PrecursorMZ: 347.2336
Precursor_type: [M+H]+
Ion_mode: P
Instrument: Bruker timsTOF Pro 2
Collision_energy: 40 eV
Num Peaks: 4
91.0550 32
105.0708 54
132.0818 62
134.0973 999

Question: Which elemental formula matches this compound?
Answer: C20H30N2O3
Question: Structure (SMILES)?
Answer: CCOC1CC(NC(=O)C(c2ccccc2)N(C)C)C12CCOCC2
